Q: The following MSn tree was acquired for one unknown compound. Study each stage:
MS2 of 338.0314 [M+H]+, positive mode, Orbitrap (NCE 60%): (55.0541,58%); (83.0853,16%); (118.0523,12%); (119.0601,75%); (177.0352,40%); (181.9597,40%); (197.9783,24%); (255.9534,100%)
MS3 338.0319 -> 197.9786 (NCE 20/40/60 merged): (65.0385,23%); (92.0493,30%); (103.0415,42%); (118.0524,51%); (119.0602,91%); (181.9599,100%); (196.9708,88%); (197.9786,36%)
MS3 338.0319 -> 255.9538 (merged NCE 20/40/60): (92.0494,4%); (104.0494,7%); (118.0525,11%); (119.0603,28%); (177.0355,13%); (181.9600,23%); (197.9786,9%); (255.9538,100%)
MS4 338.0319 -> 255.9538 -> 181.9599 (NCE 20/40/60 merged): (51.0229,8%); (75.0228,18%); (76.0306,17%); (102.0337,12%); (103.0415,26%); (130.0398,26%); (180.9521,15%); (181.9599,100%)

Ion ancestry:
C14H17BrN3S+ -(C6H10)-> C8H7BrN3S+
formula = C14H16BrN3S
smiles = S=c1[nH]nc(-c2ccccc2Br)n1C1CCCCC1
